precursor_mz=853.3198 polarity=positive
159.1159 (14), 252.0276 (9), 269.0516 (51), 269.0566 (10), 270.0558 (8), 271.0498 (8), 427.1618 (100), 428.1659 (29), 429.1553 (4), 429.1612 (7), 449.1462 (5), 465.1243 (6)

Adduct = [2M+H]+
Neutral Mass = 426.1548
Formula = C22H26N4OS2
Smiles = c12ccc(C(C)NC(=O)CSc3nncn3CCc3cccs3)cc1CCCC2
Instrument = Bruker timsTOF Pro 2
Collision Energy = 40 eV
Ccs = 286.3
